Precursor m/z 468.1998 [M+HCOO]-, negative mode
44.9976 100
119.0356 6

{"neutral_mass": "423.2019", "candidate_formulas": "C17H30FN3O8 (-0.2 ppm), C21H25N7O3 (-0.7 ppm), C20H35ClFNO3S (+1.4 ppm), C14H31ClN9O2P (-2.6 ppm), C15H30ClN7O5 (+4.5 ppm); 53 CHNOPSFCl formulas within 5 ppm", "formula": "C21H25N7O3", "precursor_ion": "C22H26N7O5-", "smiles": "COc1ccc(CNC(=O)N2CC3CN(c4ccc5nncn5n4)CC3C2)cc1OC", "instrument": "Orbitrap ID-X", "collision_energy": "60% (normalized)"}
